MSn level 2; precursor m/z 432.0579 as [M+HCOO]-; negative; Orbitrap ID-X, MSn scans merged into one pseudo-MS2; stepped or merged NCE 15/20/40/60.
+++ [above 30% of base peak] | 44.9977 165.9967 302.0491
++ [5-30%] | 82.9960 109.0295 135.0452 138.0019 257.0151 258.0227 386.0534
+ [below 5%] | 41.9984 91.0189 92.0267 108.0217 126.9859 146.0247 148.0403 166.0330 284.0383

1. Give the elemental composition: C19H17NO4S2
2. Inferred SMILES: O=C(NCC(O)(c1ccsc1)c1cccs1)c1cccc2c1OCCO2
